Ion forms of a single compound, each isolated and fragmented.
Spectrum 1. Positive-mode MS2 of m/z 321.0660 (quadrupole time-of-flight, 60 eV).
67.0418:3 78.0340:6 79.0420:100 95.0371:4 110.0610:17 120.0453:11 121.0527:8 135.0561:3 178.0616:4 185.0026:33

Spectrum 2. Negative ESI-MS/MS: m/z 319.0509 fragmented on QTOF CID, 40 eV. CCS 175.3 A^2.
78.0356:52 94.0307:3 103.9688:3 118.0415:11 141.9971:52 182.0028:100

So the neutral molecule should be 320.0587 from 321.0660 as [M+H]+, 320.0582 from 319.0509 as [M-H]-.
{"formula": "C13H12N4O4S", "fragments": "from the [M+H]+ precursor, 178.0616 C8H8N3O2+; 135.0561 C7H7N2O+; 79.0420 C5H5N+; 78.0340 C5H4N+", "smiles": "Cc1cc(-c2nnc(NS(=O)(=O)c3cccnc3)o2)c(C)o1"}
